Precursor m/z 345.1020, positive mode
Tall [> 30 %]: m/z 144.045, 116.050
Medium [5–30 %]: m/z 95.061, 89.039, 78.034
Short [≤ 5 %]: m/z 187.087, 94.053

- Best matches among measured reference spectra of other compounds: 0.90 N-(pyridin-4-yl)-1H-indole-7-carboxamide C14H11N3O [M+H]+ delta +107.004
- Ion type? [M+H]+
- Empirical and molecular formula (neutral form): C16H16N4O3S
- Assign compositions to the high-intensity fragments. 144.045 C9H6NO+, 116.050 C8H6N+, 95.061 C5H7N2+, 89.039 C7H5+, 78.034 C5H4N+
- Structural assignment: n1ccccc1NS(=O)(=O)CCNC(=O)c1cccc(CC#N)c1
- Identified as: 3-(cyanomethyl)-N-{2-[(pyridin-2-yl)sulfamoyl]ethyl}benzamide
- MS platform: Bruker timsTOF Pro 2
- Collision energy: 60 eV
- Collision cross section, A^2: 176.5
